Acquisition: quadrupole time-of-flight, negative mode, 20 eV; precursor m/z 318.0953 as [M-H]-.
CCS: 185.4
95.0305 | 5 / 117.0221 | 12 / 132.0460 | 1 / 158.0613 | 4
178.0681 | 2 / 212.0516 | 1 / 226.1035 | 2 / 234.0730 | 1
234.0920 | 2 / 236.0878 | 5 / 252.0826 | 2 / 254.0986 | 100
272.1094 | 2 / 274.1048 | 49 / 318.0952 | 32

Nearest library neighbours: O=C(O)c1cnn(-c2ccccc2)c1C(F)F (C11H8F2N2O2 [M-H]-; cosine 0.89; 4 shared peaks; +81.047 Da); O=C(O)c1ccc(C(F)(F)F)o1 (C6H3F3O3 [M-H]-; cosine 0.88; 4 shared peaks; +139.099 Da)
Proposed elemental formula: C17H15F2NO3
For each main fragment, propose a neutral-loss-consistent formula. 274.1048 C16H14F2NO-, 254.0986 C16H13FNO-, 236.0878 C16H11FN-, 117.0221 C7H3NO-, 95.0305 C6H4F-
Output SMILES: O=C(O)c1ccc(C(=O)NCCCc2cccc(F)c2)c(F)c1
